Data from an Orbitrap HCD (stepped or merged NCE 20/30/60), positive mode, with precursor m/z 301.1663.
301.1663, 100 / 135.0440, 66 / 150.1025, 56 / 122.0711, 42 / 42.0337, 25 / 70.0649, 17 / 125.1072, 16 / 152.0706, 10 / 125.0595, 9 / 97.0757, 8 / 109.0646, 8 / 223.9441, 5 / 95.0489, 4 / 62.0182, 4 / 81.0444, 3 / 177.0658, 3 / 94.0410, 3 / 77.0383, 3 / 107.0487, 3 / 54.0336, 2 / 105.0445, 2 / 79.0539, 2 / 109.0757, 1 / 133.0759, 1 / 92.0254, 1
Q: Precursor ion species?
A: [M+H]+
Q: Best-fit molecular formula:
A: C16H20N4O2
Q: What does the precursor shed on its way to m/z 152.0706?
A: C8H11N3
